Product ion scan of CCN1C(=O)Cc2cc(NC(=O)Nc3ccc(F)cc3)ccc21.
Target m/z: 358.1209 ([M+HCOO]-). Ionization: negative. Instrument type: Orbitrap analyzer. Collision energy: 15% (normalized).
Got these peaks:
dominant, over 30% | 312.1144 [C17H15FN3O2-],201.0660 [C11H9N2O2-]
intermediate, 5 to 30% | 175.0870 [C10H11N2O-]
